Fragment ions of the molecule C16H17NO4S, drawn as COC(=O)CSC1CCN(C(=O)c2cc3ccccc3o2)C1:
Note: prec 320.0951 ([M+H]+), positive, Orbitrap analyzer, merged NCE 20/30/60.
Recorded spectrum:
INTENSE (above 30% of base peak): m/z 145.0281; 320.0951
MODERATE (5-30%): m/z 65.0382; 89.0382; 99.0260; 107.0728; 127.0211; 159.0473; 214.0864; 288.0692
FAINT (below 5%): m/z 96.0442; 97.0105; 106.0650; 125.0151; 131.0489; 174.0551
